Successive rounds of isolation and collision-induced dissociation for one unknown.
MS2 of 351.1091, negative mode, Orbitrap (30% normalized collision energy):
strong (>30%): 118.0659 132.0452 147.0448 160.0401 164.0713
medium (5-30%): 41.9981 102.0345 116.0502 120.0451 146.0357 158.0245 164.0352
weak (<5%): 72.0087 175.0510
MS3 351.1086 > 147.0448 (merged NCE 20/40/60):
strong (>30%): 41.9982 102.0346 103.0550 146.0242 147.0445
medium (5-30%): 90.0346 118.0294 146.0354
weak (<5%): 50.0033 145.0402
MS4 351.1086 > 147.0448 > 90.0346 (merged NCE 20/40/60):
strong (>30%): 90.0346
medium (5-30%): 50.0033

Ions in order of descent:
C18H15N4O4- -(C9H8N4O2)-> C9H7O2-
1. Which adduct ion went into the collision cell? [M-H]-
2. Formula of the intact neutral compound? C18H16N4O4
3. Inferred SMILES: O=C(Cn1nnc2ccccc2c1=O)NC(Cc1ccccc1)C(=O)O
